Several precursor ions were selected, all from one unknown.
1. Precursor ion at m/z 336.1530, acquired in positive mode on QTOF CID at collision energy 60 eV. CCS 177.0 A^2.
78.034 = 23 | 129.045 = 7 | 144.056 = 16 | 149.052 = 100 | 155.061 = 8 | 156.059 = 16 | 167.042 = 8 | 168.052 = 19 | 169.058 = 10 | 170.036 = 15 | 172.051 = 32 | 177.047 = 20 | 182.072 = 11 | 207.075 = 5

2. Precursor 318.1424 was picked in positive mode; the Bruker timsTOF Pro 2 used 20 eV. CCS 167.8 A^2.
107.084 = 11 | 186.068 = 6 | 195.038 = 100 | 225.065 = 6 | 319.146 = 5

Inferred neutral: 335.1457 from 336.1530 as [M+H]+, 335.1457 from 318.1424 as [M+H-H2O]+
Question: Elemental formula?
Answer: C17H19F2N3O2
Question: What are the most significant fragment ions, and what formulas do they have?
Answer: from the [M+H]+ precursor, 182.072 C11H8N3+; 169.058 C8H7F2N2+; 168.052 C8H6F2N2+; 167.042 C8H5F2N2+; 78.034 C5H4N+
Question: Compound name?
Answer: 2-(difluoromethyl)-N-{[1-(1-hydroxycyclobutyl)cyclopropyl]methyl}imidazo[1,2-a]pyridine-3-carboxamide
Question: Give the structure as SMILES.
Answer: O=C(NCC1(C2(O)CCC2)CC1)c1c(C(F)F)nc2ccccn12
